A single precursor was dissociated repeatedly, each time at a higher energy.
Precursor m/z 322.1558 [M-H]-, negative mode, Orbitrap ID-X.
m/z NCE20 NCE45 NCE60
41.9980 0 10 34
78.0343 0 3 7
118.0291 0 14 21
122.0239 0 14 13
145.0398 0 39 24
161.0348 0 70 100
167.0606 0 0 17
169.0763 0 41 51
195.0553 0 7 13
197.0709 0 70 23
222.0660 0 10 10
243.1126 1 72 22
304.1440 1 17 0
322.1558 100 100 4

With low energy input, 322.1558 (C19H20N3O2-) is the prominent product ion; with high energy input, 161.0348 (C8H5N2O2-) is.
{"fragments": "304.1440 C19H18N3O-, 243.1126 C14H15N2O2-, 222.0660 C13H8N3O-, 197.0709 C12H9N2O-, 195.0553 C12H7N2O-, 169.0763 C11H9N2-, 167.0606 C11H7N2-, 161.0348 C8H5N2O2-", "formula": "C19H21N3O2", "smiles": "O=C(Nc1ccccc1C(=O)NC1CCCCC1)c1ccncc1", "name": "N-[2-(cyclohexylcarbamoyl)phenyl]pyridine-4-carboxamide"}
